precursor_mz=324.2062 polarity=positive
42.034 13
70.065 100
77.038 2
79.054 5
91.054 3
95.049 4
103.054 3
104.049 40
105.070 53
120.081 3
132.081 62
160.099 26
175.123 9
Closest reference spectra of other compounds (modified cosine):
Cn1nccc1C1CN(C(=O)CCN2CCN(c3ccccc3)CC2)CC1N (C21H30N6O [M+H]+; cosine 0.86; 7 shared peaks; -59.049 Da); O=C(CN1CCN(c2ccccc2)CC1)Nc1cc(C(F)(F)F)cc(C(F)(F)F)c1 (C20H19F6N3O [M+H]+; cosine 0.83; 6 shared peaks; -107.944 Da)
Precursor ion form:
[M+H]+
Formulas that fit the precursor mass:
C15H25F4N3 (+1.4 ppm), C13H22FN9 (+2.2 ppm), C20H25N3O (-2.6 ppm), C12H27ClFN7 (-3.5 ppm), C14H30ClN3O3 (+4.2 ppm); 8 CHNOPSFCl formulas within 5 ppm
Top-ranked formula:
C20H25N3O
Write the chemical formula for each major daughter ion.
175.123 C11H15N2+; 160.099 C10H12N2+; 132.081 C9H10N+; 105.070 C8H9+; 104.049 C7H6N+; 79.054 C6H7+; 70.065 C4H8N+; 42.034 C2H4N+
Write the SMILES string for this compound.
Cc1ccc(CNC(=O)CN2CCN(c3ccccc3)CC2)cc1
Instrument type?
Orbitrap ID-X
Collision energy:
NCE 60
